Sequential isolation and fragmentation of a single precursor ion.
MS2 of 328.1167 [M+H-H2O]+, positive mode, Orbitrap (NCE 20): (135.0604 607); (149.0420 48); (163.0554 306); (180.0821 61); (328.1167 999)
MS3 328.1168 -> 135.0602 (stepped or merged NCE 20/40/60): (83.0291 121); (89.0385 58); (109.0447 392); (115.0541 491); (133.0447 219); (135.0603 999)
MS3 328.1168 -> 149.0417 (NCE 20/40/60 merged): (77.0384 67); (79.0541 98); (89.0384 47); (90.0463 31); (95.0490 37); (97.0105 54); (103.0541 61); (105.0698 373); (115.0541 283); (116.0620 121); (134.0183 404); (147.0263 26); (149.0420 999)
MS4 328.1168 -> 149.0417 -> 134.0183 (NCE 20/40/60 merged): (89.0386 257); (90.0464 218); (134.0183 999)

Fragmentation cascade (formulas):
C19H19FNOS+ -(C10H11NOS)-> C9H8F+
C19H19FNOS+ -(C10H10FNO)-> C9H9S+ -(CH3)-> C8H6S+
1. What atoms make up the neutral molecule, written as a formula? C19H20FNO2S
2. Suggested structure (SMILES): c12sccc1C(O)(CNC(=O)C1(c3ccc(F)cc3)CC1)CCC2
